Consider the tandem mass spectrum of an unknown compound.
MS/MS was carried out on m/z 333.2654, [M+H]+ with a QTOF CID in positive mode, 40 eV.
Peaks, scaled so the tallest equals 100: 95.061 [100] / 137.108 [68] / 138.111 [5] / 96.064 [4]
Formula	C19H32N4O
Smiles	Cc1nn(C(C)C)cc1CNC1CCC(C(=O)N2CCCCC2)C1
Name	(1S,3R)-N-{[3-methyl-1-(propan-2-yl)-1H-pyrazol-4-yl]methyl}-3-(piperidine-1-carbonyl)cyclopentan-1-amine
